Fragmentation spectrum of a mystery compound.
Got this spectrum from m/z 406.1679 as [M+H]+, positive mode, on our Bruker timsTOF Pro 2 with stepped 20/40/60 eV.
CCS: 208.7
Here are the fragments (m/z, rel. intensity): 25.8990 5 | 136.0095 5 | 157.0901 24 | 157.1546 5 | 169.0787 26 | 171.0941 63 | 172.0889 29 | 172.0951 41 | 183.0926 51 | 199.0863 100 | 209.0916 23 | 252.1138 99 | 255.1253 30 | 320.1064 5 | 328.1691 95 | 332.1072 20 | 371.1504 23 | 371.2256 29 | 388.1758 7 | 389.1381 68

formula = C22H20FN5O2
smiles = Cc1ccc(-c2nn(CCC#N)cc2C(=O)Nc2ccc(F)c(C(N)=O)c2)cc1C
